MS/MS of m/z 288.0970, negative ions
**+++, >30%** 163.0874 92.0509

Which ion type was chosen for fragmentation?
[M-H]-
Neutral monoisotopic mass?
289.1038
Formula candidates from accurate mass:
C12H14F3N3O2 (+1.6 ppm), C8H16N7O3P (-3.3 ppm), C9H21ClFN3O2S (+5.4 ppm), C8H21FN3O3PS (+6.0 ppm); 26 CHNOPSFCl formulas within 10 ppm
Identify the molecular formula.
C12H14F3N3O2
Please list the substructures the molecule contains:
amide; imide; aniline nitrogen; urea; benzene ring; trifluoromethyl
SMILES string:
CN(CC(=O)NC(=O)NCC(F)(F)F)c1ccccc1
Instrument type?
Bruker timsTOF Pro 2
Collision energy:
40 eV
Collision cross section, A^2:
164.9
